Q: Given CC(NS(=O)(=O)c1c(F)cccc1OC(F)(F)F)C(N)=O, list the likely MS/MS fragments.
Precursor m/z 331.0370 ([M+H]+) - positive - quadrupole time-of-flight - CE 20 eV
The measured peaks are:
peak_mz:123.0225 | intensity:22 | label:C2H7N2O2S+; peak_mz:151.0179 | intensity:26 | label:C3H7N2O3S+; peak_mz:242.9740 | intensity:206 | label:C7H3F4O3S+; peak_mz:266.0104 | intensity:106; peak_mz:286.0159 | intensity:999 | label:C9H8F4NO3S+
